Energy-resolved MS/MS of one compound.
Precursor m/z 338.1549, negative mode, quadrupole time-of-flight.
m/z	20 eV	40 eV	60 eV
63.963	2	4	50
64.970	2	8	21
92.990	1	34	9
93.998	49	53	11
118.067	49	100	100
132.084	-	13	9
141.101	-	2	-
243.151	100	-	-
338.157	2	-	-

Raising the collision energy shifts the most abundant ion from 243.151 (C15H19N2O-) to 118.067 (C8H8N-).
{"adduct": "[M-H]-", "fragments": "243.151 C15H19N2O-; 118.067 C8H8N-; 93.998 CH4NO2S-; 92.990 CH3NO2S-; 64.970 HO2S-; 63.963 O2S-", "formula": "C16H25N3O3S", "smiles": "CNS(=O)(=O)Cc1ccc(CNC(=O)NC2CCCCC2)cc1"}
